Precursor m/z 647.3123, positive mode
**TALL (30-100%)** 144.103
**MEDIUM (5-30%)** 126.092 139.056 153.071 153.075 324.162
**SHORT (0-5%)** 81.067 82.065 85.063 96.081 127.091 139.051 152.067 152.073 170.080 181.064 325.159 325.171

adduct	[2M+H]+
formula	C17H22FNO4
precursor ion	C34H45F2N2O8+
smiles	COc1cccc(CCC(=O)N2CCC(CC(=O)O)CC2)c1F
name	2-{1-[3-(2-fluoro-3-methoxyphenyl)propanoyl]piperidin-4-yl}acetic acid
instrument	Bruker timsTOF Pro 2
collision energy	60 eV
ccs	252.4
